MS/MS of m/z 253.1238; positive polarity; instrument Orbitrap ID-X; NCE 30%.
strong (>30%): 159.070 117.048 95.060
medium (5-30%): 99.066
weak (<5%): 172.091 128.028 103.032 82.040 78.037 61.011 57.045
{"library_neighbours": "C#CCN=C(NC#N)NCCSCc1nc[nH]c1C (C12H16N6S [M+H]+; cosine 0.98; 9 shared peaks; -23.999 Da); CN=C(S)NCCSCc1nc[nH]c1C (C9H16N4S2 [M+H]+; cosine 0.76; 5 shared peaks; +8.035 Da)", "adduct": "[M+H]+", "formula": "C10H16N6S", "smiles": "CN=C(NC#N)NCCSCc1nc[nH]c1C", "name": "cimetidine"}
